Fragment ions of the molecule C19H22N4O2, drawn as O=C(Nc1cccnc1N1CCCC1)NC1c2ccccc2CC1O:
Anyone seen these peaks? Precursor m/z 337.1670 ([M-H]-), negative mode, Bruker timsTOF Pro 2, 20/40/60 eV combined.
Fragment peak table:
STRONG [30-100%] at m/z 174.056 [C10H8NO2-] 146.061 [C9H8NO-].
MEDIUM [5-30%] at m/z 162.104 [C9H12N3-] 130.042 [C7H4N3-].
WEAK [0-5%] at m/z 128.049 [C9H6N-] 156.044 [C10H6NO-] 144.042 [C7H4N4-].
